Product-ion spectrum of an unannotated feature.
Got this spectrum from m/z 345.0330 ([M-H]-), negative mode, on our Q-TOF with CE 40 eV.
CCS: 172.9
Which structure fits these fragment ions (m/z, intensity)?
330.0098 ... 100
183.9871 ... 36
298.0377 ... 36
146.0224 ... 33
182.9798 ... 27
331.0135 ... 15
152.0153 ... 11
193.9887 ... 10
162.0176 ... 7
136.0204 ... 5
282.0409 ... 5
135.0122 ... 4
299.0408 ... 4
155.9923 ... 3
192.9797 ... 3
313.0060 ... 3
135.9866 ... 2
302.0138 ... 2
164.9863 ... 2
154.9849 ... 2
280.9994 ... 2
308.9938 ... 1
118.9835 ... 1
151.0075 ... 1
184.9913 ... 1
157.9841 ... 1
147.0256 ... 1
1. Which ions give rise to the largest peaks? 330.0098 C13H6F4N2O2S-; 183.9871 C7H3FNO2S-; 182.9798 C7H2FNO2S-; 146.0224 C6H3F3N-; 136.0204 C7H3FNO-
2. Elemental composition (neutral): C14H10F4N2O2S
3. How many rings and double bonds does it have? 9
4. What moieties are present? amide; benzene ring; pyridine; trifluoromethyl; aryl fluoride
5. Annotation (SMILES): CS(=O)c1ccc(NC(=O)c2ccc(C(F)(F)F)nc2)cc1F
6. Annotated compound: N-(3-fluoro-4-methanesulfinylphenyl)-6-(trifluoromethyl)pyridine-3-carboxamide
